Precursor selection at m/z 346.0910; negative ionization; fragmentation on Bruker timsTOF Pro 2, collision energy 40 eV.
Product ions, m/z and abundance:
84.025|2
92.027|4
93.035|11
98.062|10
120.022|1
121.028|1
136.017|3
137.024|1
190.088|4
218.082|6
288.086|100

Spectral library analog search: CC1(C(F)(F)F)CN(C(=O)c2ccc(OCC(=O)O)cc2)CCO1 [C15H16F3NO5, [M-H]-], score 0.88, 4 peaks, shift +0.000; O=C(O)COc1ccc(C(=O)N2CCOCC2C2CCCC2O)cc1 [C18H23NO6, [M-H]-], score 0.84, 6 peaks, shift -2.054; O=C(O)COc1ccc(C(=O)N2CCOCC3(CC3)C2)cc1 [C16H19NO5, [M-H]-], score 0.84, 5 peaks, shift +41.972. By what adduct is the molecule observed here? [M-H]-. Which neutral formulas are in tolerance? C13H19ClFN5OS (0.0 ppm), C10H22FN3O5S2 (-0.6 ppm), C15H16F3NO5 (+0.6 ppm), C15H22ClNO4S (+7.1 ppm); 87 CHNOPSFCl formulas within 10 ppm. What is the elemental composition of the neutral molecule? C15H16F3NO5. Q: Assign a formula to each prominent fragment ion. 288.086 C13H13F3NO3-; 218.082 C12H12NO3-; 98.062 C5H8NO-. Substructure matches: carboxylic acid; amide; benzene ring; morpholine; trifluoromethyl. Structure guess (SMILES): CC1CN(C(=O)c2ccc(OCC(=O)O)cc2)CC(C(F)(F)F)O1. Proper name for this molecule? 2-{4-[2-methyl-6-(trifluoromethyl)morpholine-4-carbonyl]phenoxy}acetic acid.
